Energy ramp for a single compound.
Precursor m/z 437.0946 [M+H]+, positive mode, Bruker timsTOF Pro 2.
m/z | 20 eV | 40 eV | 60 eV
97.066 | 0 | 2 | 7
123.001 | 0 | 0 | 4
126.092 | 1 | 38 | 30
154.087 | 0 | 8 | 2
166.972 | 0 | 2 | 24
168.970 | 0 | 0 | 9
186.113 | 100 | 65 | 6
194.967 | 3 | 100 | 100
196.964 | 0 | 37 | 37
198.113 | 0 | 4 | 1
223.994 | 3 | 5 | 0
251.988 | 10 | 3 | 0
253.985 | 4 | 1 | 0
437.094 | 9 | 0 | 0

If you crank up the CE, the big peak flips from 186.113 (C9H16NO3+) to 194.967 (C9H4ClOS+).
{"fragments": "251.988 C11H7ClNO2S+; 194.967 C9H4ClOS+; 186.113 C9H16NO3+; 166.972 C8H4ClS+; 126.092 C7H12NO+", "formula": "C20H21ClN2O5S", "smiles": "c1(C(=O)NCC(=O)N2CC3COCCC3(C(=O)OC)C2)sc2ccccc2c1Cl"}
